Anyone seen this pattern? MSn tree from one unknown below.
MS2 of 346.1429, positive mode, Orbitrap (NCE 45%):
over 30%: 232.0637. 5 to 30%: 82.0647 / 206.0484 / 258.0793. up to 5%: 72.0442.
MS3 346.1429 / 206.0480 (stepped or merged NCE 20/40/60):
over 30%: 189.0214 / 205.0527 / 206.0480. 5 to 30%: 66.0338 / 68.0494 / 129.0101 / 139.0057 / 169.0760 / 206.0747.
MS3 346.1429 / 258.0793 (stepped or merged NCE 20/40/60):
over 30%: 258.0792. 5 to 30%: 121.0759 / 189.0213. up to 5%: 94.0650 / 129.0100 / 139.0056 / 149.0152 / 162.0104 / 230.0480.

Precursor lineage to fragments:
C17H21ClN5O+, minus C7H12N2O gives C10H9ClN3+
C17H21ClN5O+, minus C3H8N2O gives C14H13ClN3+
Anyone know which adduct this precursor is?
[M+H]+
Which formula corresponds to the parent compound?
C17H20ClN5O
What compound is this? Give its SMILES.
CNC(=O)CN1CCN(c2ccc(-c3ccccc3Cl)nn2)CC1
